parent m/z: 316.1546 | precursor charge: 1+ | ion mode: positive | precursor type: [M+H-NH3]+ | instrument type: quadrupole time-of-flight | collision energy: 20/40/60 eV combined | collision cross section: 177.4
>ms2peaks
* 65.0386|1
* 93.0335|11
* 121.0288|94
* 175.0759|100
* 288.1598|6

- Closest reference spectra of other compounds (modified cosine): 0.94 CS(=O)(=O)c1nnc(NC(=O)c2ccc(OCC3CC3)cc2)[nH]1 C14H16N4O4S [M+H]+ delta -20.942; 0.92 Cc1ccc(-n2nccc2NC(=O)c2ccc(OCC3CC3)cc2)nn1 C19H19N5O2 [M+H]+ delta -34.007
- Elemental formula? C18H24N2O4
- What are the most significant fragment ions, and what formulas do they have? 288.1598 C17H22NO3+; 175.0759 C11H11O2+; 121.0288 C7H5O2+; 93.0335 C6H5O+
- Record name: 1-(4-cyclobutoxybenzoyl)-2-(methoxymethyl)pyrrolidine-2-carboxamide
- Give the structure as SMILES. COCC1(C(N)=O)CCCN1C(=O)c1ccc(OC2CCC2)cc1
